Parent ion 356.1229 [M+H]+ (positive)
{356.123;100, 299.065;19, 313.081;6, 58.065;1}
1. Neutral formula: C19H18FN3OS
2. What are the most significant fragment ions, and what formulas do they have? 313.081 C17H14FN2OS+, 299.065 C16H12FN2OS+
3. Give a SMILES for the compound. CCN1CCc2nc3sc(C(=O)c4ccc(F)cc4)c(N)c3cc2C1
4. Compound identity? (3-amino-6-ethyl-5,6,7,8-tetrahydrothieno[2,3-b][1,6]naphthyridin-2-yl)(4-fluorophenyl)methanone
5. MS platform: Orbitrap ID-X
6. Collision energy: 20% (normalized)
